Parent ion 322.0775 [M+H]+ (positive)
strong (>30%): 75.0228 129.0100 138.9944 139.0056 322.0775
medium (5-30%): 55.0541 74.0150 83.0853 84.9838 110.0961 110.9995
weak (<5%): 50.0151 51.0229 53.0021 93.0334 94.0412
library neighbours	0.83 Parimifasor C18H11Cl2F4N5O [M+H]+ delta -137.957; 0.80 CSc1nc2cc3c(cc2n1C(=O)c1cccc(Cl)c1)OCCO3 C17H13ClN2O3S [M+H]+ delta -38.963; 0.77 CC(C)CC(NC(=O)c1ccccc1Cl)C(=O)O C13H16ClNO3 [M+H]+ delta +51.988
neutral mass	321.0703
formula	C15H16ClN3OS
smiles	O=C(Nc1nnc(C2CCCCC2)s1)c1ccc(Cl)cc1
instrument	Orbitrap ID-X, MSn scans merged into one pseudo-MS2
collision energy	merged NCE 20/40/45/60
